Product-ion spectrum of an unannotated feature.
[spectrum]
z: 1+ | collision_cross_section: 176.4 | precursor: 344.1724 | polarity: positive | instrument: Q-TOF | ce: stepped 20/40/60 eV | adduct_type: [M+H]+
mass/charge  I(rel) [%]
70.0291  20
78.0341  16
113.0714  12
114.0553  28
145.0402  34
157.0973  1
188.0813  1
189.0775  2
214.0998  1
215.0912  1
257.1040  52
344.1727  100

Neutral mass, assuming [M+H]+: 344.1724 - 1.0073 = 343.1651 Da.
Candidate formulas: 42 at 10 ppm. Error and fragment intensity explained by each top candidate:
C17H21N5O3 +2.0 ppm, 100%
C11H22N9O2P +5.0 ppm, 100%
C12H19F2N9O -8.6 ppm, 99%
Equal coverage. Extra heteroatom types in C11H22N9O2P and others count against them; C17H21N5O3 stands (+2.0 ppm, RDBE 10).
Annotated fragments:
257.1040 C13H13N4O2+, loss of morpholine (C4H9NO)
145.0402 C8H5N2O+, loss of C9H17N3O2
114.0553 C5H8NO2+, loss of C12H14N4O
113.0714 C5H9N2O+, loss of C12H13N3O2
78.0341 C5H4N+, loss of C12H18N4O3
70.0291 C3H4NO+, loss of C14H18N4O2
Candidate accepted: C1CN(C(=O)N2CCN(c3cc(=O)n4ccccc4n3)CC2)CCO1, C17H21N5O3.
